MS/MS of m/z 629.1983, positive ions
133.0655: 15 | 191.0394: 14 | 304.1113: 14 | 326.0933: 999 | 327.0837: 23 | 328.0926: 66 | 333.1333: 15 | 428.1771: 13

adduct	[2M+Na]+
formula	C15H17N3O2S
fragments	326.0933 C15H17N3NaO2S+
smiles	Cc1ccnc2sc(C(=O)NCC3CCC(=O)N3)c(C)c12
instrument	Bruker timsTOF Pro 2
collision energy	20/40/60 eV combined
ccs	232.5
